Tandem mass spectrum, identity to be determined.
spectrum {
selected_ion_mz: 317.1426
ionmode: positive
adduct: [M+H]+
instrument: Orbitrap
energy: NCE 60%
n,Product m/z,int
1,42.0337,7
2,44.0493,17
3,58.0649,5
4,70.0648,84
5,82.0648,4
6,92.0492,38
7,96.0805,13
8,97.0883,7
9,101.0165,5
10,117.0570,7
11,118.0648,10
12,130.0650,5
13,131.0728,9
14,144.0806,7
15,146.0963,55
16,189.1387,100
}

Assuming [M+H]+, subtracting the adduct gives 317.1426 - 1.0073 = 316.1353 Da for the neutral.
Mass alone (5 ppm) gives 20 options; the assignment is C16H20N4OS, error -1.5 ppm, RDBE 9.
Consistent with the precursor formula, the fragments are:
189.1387 C12H17N2+, loss of C4H4N2OS
146.0963 C10H12N+, loss of C6H9N3OS
92.0492 C6H6N+, loss of C10H15N3OS
70.0648 C4H8N+, loss of C12H13N3OS
44.0493 C2H6N+, loss of C14H15N3OS
Pieces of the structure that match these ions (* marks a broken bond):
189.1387 *CN1CCC(Cc2cccnc2)CC1
92.0492 *Cc1cccnc1
Solution: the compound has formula C16H20N4OS and SMILES O=C(CN1CCC(Cc2cccnc2)CC1)Nc1nccs1.
